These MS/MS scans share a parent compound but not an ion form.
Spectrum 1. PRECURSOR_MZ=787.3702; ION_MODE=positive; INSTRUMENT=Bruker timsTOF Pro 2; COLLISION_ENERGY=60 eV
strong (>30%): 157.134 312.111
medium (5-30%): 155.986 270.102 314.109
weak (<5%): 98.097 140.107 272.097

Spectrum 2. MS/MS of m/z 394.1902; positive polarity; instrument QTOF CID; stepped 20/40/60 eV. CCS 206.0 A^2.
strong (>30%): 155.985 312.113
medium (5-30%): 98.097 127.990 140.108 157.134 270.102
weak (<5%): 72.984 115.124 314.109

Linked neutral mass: 393.1815 from 787.3702 as [2M+H]+, 393.1829 from 394.1902 as [M+H]+
Q: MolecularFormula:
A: C20H28ClN3O3
Q: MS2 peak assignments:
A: from the [2M+H]+ precursor, 312.111 C14H19ClN3O3+, 157.134 C8H17N2O+, 155.986 C6H3ClNO2+, 140.107 C8H14NO+
Q: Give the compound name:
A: N-[(1-acetylpiperidin-4-yl)methyl]-5-chloro-6-(cyclohexyloxy)pyridine-3-carboxamide
Q: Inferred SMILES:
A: CC(=O)N1CCC(CNC(=O)c2cnc(OC3CCCCC3)c(Cl)c2)CC1
